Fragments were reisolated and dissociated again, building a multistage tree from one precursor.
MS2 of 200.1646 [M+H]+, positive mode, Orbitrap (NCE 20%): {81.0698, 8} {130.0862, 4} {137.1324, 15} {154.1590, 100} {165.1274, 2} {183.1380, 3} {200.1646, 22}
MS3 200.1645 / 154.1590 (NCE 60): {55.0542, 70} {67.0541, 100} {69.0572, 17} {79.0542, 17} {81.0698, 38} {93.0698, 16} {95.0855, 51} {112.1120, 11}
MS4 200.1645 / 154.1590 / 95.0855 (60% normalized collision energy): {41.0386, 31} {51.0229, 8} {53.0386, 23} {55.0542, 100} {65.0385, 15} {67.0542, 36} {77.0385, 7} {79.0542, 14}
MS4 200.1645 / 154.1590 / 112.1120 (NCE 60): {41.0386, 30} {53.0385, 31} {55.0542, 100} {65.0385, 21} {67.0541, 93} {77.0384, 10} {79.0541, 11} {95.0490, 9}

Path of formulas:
C11H22NO2+, minus CH2O2 gives C10H20N+, minus C3H9N gives C7H11+
C11H22NO2+, minus CH2O2 gives C10H20N+, minus C3H6 gives C7H14N+
What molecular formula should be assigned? C11H21NO2. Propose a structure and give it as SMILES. CC1CCC(C(C)C)C(N)(C(=O)O)C1. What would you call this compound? 1-amino-5-methyl-2-(propan-2-yl)cyclohexane-1-carboxylic acid.
